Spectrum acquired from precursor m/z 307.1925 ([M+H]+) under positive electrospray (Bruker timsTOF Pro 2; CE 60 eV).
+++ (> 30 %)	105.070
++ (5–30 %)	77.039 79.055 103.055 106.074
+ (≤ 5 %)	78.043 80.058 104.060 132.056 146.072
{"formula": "C19H22N4", "smiles": "Cc1ccc(CN2CCCN(c3ncccc3C#N)CC2)cc1"}
